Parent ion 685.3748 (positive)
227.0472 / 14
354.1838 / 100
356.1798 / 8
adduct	[2M+Na]+
neutral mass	331.1930
formula	C15H29N3O3S
smiles	C(=O)(NCC1CN(S(=O)(=O)CC)C1)N1CCCC(C)(C)CC1
instrument	Bruker timsTOF Pro 2
collision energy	60 eV
ccs	258.5
